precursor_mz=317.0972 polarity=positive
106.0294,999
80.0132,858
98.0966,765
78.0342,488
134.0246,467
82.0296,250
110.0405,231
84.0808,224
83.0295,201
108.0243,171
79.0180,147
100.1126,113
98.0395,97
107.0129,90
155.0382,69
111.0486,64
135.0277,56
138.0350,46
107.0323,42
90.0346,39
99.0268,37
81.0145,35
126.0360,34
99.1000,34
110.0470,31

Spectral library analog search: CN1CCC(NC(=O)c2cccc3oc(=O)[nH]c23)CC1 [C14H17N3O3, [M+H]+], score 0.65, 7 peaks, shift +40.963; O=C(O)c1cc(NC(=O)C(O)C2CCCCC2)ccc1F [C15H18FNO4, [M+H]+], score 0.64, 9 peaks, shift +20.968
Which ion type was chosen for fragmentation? [M+H]+
Calc. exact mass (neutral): 316.0893
Candidate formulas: C13H17FN2O4S (+2.0 ppm), C12H16N2O8 (-2.3 ppm), C9H17FN2O9 (-6.0 ppm), C12H20Cl2F2N2O (-6.8 ppm); 64 CHNOPSFCl formulas within 10 ppm
From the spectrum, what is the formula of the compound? C13H17FN2O4S
Key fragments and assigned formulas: 110.0405 C6H5FN+, 108.0243 C6H3FN+, 100.1126 C6H14N+, 98.0966 C6H12N+, 84.0808 C5H10N+
Marker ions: 84.0808 = tetrahydropyridinium (piperidine type)
Proposed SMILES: CC1CCN(S(=O)(=O)Nc2ccc(F)c(C(=O)O)c2)CC1
Instrument: Bruker timsTOF Pro 2
Collision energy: 60 eV
CCS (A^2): 167.1
